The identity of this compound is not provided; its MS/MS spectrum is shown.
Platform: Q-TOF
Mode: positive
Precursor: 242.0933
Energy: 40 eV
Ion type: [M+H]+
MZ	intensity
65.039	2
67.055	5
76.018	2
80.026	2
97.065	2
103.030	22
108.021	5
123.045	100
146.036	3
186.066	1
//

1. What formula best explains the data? C13H11N3O2
2. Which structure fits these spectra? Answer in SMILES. O=C(Nc1ccc(C#N)cn1)c1ccc(CC)o1
